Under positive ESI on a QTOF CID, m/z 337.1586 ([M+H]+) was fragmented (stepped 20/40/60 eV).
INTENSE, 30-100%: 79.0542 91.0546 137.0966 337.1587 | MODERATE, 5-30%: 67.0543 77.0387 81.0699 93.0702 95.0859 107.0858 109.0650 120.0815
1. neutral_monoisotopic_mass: 336.1508
2. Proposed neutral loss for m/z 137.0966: C8H12N2O2S
3. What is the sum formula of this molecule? C17H24N2O3S
4. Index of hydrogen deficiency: 7
5. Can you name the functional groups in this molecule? secondary amine, sulfonamide, benzene ring
6. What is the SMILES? C(Cc1ccc(S(N)(=O)=O)cc1)NC1C2CCOC2C12CCC2
